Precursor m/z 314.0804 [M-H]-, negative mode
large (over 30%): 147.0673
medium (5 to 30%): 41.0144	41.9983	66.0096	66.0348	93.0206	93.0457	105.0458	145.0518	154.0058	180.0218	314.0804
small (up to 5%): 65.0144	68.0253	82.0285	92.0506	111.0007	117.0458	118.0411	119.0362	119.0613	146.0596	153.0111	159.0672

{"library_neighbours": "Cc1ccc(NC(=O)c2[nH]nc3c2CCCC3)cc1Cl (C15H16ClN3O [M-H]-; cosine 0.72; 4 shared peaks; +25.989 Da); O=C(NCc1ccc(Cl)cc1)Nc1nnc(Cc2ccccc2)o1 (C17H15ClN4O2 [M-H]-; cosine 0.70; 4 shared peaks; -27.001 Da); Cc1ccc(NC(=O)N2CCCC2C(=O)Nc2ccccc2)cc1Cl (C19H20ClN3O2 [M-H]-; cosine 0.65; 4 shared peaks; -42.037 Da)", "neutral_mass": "315.0887", "formula": "C15H14ClN5O", "fragments": "180.0218 C9H7ClNO-; 154.0058 C7H5ClNO-; 147.0673 C7H7N4-; 145.0518 C7H5N4-; 66.0348 C4H4N-", "smiles": "O=C(NCCCc1cnc2ncnn2c1)c1cccc(Cl)c1", "instrument": "Orbitrap ID-X, MSn scans merged into one pseudo-MS2", "collision_energy": "merged NCE 20/30/40/60"}
